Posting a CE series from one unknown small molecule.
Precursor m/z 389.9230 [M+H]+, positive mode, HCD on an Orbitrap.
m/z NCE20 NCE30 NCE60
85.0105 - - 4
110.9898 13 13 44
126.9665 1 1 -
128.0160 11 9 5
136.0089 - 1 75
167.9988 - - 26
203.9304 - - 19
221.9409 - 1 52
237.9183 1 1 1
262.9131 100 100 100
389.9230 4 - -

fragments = 262.9131 C6H4IN2S+; 203.9304 C5H3IN+; 136.0089 C6H4N2S+; 128.0160 C5H6NOS+; 110.9898 C5H3OS+
formula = C11H8IN3OS2
smiles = O=C(NC(=S)Nc1ccc(I)cn1)c1cccs1
name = N-[(5-iodopyridin-2-yl)carbamothioyl]thiophene-2-carboxamide
